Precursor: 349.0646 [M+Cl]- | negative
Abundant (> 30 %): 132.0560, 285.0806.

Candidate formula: C14H14N6OS
Determine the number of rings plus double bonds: 11
Which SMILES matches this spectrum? Cc1sc(-n2cnnn2)c(C(=O)NCc2ccccn2)c1C
Which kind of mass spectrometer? Orbitrap ID-X
Which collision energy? NCE 15/20/60 merged
